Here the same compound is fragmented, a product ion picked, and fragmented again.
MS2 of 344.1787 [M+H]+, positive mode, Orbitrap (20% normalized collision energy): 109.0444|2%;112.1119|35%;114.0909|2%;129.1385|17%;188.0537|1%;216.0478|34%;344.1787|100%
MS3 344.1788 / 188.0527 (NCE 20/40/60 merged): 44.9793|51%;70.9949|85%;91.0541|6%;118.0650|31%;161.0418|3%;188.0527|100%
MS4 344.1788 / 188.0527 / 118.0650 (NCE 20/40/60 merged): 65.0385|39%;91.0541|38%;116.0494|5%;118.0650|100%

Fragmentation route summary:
C19H26N3OS+, minus C8H16N2O gives C11H10NS+
Determine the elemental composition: C19H25N3OS
Molecular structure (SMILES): Cc1ccc(-c2nc(CC(=O)NCC3CCN(C)CC3)cs2)cc1
